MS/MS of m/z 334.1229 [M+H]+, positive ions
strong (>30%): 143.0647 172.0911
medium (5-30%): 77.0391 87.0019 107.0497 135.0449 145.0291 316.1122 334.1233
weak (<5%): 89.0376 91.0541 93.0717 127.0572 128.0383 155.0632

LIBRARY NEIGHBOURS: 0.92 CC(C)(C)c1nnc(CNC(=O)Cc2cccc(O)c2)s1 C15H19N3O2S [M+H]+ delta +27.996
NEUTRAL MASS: 333.1147
CANDIDATE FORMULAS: C12H22ClF2NO5 (+0.5 ppm), C13H26ClF2NS2 (-2.1 ppm), C16H19N3O3S (+2.7 ppm), C10H20N7O2PS (+5.8 ppm), C16H16FN3O4 (+9.4 ppm); 68 CHNOPSFCl formulas within 10 ppm
FORMULA: C16H19N3O3S
FRAGMENTS: 316.1122 C16H18N3O2S+; 172.0911 C7H14N3S+; 145.0291 C9H5O2+; 143.0647 C6H11N2S+; 135.0449 C8H7O2+; 107.0497 C7H7O+; 87.0019 C2H3N2S+; 77.0391 C6H5+
DIAGNOSTIC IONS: 77.0391 = phenyl
RDBE: 9
SMILES: CC(C)(C)c1nnc(CNC(=O)Cc2ccc(C(=O)O)cc2)s1
INSTRUMENT: Bruker timsTOF Pro 2
COLLISION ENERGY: 20/40/60 eV combined
